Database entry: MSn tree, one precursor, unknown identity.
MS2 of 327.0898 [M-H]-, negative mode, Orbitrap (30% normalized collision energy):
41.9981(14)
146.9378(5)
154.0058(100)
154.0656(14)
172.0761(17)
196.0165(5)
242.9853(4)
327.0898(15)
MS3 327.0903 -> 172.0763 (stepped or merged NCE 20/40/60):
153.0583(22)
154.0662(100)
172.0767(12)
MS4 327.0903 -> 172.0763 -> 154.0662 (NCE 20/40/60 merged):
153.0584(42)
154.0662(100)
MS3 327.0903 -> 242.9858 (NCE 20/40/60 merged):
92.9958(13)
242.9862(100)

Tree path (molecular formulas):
C18H16ClN2O2- -(C7H6ClNO)-> C11H10NO- -(H2O)-> C11H8N-
{"formula": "C18H17ClN2O2", "smiles": "O=C(NC(CO)Cc1c[nH]c2ccccc12)c1ccc(Cl)cc1"}
